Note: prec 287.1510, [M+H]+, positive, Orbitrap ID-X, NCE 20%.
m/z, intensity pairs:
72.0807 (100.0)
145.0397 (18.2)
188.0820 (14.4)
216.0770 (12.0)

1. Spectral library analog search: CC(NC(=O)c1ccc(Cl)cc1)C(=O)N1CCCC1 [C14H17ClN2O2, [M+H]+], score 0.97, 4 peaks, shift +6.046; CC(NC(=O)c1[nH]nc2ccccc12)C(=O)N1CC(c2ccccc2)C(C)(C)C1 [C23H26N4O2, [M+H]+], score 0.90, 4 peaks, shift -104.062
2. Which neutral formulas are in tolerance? C12H19FN4O3 (-1.4 ppm), C7H20ClFN8O (+1.6 ppm), C15H18N4O2 (+2.6 ppm), C11H23FO7 (+3.3 ppm), C15H26OS2 (+4.2 ppm); 11 CHNOPSFCl formulas within 5 ppm
3. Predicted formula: C15H18N4O2
4. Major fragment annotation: 216.0770 C11H10N3O2+, 188.0820 C10H10N3O+, 145.0397 C8H5N2O+, 72.0807 C4H10N+
5. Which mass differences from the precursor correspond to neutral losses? C4H9N (pyrrolidine) to 216.0770
6. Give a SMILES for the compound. CC(NC(=O)c1ccc2cn[nH]c2c1)C(=O)N1CCCC1
7. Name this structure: N-[1-oxo-1-(pyrrolidin-1-yl)propan-2-yl]-1H-indazole-6-carboxamide
